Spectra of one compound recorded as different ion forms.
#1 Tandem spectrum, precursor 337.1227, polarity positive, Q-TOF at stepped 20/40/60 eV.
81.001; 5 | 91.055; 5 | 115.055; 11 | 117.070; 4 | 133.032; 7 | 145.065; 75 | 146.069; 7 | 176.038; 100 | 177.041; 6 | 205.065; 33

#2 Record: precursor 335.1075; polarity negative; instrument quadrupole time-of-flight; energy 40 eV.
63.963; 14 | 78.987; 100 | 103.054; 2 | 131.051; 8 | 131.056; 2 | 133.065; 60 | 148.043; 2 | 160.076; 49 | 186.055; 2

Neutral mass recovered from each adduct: 336.1154 from 337.1227 as [M+H]+, 336.1148 from 335.1075 as [M-H]-.
Formula: C16H20N2O4S
Fragments: from the [M-H]- precursor, 160.076 C10H10NO-, 133.065 C9H9O-, 131.051 C9H7O-, 78.987 CH3O2S-, 63.963 O2S-
Smiles: Cc1c(CNC(=O)N2CCC(S(C)(=O)=O)C2)oc2ccccc12
Name: 3-methanesulfonyl-N-[(3-methyl-1-benzofuran-2-yl)methyl]pyrrolidine-1-carboxamide
